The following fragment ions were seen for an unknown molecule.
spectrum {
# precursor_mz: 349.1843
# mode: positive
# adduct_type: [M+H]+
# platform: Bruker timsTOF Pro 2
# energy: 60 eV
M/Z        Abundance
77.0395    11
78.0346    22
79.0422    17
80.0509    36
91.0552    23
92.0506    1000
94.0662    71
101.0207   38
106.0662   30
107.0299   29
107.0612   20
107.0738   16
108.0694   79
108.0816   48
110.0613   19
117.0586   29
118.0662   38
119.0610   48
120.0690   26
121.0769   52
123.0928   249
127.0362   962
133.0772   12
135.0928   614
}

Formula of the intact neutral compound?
C18H22F2N4O
Connectivity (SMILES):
CCN(Cc1c(F)cccc1F)C(=O)NCc1cccnc1N(C)C
